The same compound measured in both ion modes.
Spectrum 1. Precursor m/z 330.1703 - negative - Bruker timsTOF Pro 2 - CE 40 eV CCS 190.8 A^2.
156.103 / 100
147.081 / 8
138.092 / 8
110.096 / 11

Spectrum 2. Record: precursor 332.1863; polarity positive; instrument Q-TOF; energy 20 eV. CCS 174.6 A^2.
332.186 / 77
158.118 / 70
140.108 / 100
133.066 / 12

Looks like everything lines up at 331.1776 from 330.1703 as [M-H]-; 331.1790 from 332.1863 as [M+H]+ neutral.
Q: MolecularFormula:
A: C19H25NO4
Q: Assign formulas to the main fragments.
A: from the [M-H]- precursor, 156.103 C8H14NO2-, 147.081 C10H11O-, 138.092 C8H12NO-, 110.096 C7H12N-
Q: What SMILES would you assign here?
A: O=C(O)CCC1CCCCN1C(=O)CC1CCOc2ccccc21
